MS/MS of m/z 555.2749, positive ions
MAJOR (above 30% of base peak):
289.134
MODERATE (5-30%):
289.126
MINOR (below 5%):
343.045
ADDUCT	[2M+Na]+
FORMULA	C14H19FN2O2
PRECURSOR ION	C28H38F2N4NaO4+
INSTRUMENT	Bruker timsTOF Pro 2
COLLISION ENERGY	20 eV
CCS	214.6
